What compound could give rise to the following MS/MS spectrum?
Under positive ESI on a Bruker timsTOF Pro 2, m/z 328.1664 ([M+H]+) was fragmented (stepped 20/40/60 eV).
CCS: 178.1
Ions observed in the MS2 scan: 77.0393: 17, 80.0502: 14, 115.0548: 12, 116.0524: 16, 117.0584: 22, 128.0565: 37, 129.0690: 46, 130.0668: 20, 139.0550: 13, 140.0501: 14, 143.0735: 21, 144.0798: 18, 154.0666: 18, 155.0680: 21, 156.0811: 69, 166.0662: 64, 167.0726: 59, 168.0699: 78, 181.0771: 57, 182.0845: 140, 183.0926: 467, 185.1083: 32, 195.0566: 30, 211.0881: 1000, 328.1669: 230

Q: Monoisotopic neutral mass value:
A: 327.1583
Q: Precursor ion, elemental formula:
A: C18H22N3O3+
Q: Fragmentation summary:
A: 211.0881 C13H11N2O+; 183.0926 C12H11N2+; 182.0845 C12H10N2+
Q: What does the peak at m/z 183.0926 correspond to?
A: C12H11N2+
Q: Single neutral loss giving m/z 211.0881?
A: C5H11NO2
Q: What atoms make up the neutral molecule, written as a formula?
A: C18H21N3O3
Q: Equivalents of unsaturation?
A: 10
Q: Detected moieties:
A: amide; benzene ring; pyrazole
Q: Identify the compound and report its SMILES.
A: O=C(NCC1CCOCO1)c1cnn(-c2ccccc2)c1C1CC1
